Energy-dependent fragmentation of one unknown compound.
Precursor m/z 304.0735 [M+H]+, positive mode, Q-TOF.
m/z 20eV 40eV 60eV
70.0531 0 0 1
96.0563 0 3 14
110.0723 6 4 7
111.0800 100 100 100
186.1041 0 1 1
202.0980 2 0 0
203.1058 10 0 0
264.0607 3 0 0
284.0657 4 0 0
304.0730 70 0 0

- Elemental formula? C12H12F3N3OS
- Connectivity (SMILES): c1cccc(OCc2nnc(C)n2C)c1SC(F)(F)F
